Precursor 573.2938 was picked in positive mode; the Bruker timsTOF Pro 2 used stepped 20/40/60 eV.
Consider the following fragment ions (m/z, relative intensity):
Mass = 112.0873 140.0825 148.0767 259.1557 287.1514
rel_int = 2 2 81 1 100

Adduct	[2M+H]+
Formula	C15H18N4O2
Precursor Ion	C30H37N8O4+
Smiles	Cc1c(NC(=O)C2NCCOc3ccccc32)cnn1C
